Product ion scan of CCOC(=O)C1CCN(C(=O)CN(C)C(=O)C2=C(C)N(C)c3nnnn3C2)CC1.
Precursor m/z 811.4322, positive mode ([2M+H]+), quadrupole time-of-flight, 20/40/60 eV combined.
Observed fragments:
strong (>30%): 406.2203 [C18H28N7O4+] 249.1100 [C10H13N6O2+]
medium (5-30%): 178.0728 [C7H8N5O+] 229.1568 150.0675 [C7H8N3O+] 336.1913 [C17H26N3O4+]
weak (<5%): 221.1032
CCS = 269.1
